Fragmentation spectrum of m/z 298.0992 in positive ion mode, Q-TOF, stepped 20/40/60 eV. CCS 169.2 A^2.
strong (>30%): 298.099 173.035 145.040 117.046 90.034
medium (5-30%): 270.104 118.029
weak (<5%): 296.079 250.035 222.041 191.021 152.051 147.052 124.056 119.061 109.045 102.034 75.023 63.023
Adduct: [M+H]+
Formula: C16H12FN3O2
Smiles: c1(F)ccc(C)c(NC(=O)c2cccc(-c3ncon3)c2)c1
